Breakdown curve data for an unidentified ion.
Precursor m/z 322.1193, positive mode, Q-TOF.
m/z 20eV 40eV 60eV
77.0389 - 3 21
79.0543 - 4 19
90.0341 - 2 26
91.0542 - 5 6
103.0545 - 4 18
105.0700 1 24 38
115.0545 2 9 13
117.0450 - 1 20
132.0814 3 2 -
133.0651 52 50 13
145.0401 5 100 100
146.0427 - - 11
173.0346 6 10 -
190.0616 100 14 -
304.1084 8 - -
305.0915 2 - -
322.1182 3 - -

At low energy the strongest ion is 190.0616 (C9H8N3O2+), but at high energy 145.0401 (C8H5N2O+) outgrows it.
1. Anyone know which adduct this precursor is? [M+H]+
2. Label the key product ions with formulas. 190.0616 C9H8N3O2+, 173.0346 C9H5N2O2+, 145.0401 C8H5N2O+, 133.0651 C9H9O+, 117.0450 C7H5N2+, 115.0545 C9H7+, 105.0700 C8H9+, 103.0545 C8H7+
3. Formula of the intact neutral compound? C18H15N3O3
4. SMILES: O=C(NC1c2ccccc2CC1O)c1nc2ccccc2c(=O)[nH]1
5. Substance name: N-[(1S,2R)-2-hydroxy-2,3-dihydro-1H-inden-1-yl]-4-oxo-3,4-dihydroquinazoline-2-carboxamide
